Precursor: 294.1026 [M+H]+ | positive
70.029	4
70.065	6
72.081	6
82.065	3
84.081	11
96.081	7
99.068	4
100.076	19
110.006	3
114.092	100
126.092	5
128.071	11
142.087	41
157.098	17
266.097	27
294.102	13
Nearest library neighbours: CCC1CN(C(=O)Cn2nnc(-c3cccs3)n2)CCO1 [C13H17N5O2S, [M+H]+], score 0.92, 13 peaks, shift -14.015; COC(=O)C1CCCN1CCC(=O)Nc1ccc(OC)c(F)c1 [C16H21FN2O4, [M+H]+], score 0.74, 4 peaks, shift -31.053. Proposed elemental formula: C12H15N5O2S. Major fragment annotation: 142.087 C7H12NO2+, 128.071 C6H10NO2+, 114.092 C6H12NO+, 100.076 C5H10NO+, 96.081 C6H10N+, 84.081 C5H10N+, 72.081 C4H10N+, 70.065 C4H8N+. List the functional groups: amide, morpholine, thiophene. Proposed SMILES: c1csc(-c2nnn(CC(=O)N3CCOC(C)C3)n2)c1. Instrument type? Bruker timsTOF Pro 2. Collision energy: stepped 20/40/60 eV. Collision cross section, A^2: 170.5.
